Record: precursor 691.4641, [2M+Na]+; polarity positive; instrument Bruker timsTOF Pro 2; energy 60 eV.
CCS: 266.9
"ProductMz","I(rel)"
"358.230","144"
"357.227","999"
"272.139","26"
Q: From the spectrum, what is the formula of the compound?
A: C18H30N4O2
Q: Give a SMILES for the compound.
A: CC(C)C1N(C)CC12CC(O)C(NC(=O)CCc1ccn(C)n1)C2
